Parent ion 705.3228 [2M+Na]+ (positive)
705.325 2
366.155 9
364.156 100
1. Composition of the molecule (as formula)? C17H27NO4S
2. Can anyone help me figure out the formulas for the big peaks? 364.156 C17H27NNaO4S+
3. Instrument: Bruker timsTOF Pro 2
4. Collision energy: stepped 20/40/60 eV
5. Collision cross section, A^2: 266.2
